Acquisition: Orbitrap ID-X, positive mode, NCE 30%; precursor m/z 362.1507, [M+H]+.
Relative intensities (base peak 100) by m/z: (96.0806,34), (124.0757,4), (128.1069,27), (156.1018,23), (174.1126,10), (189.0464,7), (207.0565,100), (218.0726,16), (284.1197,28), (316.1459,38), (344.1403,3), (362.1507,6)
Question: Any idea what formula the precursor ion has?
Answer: C18H21FN3O4+
Question: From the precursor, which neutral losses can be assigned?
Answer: CH2O2 (formic acid (or H2O + CO)) to 316.1459
Question: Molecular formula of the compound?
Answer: C18H20FN3O4
Question: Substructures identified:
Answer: carboxylic acid; amide; methoxy; benzene ring; piperidine; pyrazole; aryl fluoride
Question: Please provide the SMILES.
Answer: COCC1(C(=O)O)CCN(C(=O)c2cc(-c3ccc(F)cc3)n[nH]2)CC1
